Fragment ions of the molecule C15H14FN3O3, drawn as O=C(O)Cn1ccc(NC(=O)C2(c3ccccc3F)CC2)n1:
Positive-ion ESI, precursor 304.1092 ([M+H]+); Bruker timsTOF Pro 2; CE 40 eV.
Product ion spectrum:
96.056;6
108.056;2
109.045;10 [C7H6F+]
115.055;29 [C9H7+]
122.035;9 [C5H4N3O+]
122.072;3
133.045;15 [C9H6F+]
135.061;100 [C9H8F+]
152.046;3 [C6H6N3O2+]
240.093;2 [C14H11FN3+]
Collision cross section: 171.1
